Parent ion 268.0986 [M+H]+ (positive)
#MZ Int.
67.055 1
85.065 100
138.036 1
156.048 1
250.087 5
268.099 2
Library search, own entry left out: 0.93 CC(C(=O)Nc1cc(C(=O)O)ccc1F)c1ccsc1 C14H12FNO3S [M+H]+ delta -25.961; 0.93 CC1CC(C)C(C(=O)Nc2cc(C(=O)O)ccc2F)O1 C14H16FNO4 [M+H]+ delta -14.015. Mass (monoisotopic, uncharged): 267.0907. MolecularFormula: C13H14FNO4. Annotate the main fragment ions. 250.087 C13H13FNO3+; 85.065 C5H9O+. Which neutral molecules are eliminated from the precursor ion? H2O (water) to 250.087. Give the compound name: 4-fluoro-3-(oxane-2-amido)benzoic acid. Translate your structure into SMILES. O=C(O)c1ccc(F)c(NC(=O)C2CCCCO2)c1. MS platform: Bruker timsTOF Pro 2. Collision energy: 20 eV. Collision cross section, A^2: 160.4.
